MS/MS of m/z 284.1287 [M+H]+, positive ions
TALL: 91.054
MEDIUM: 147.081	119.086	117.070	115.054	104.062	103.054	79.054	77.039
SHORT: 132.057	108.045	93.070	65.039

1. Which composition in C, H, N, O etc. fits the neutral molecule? C17H17NO3
2. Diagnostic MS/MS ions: 91.054 = benzyl/tropylium, 77.039 = phenyl
3. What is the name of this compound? 4-[4-(propan-2-yl)benzamido]benzoic acid
4. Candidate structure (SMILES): CC(C)c1ccc(C(=O)Nc2ccc(C(=O)O)cc2)cc1
5. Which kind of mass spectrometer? Bruker timsTOF Pro 2
6. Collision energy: 60 eV
7. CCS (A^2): 173.9
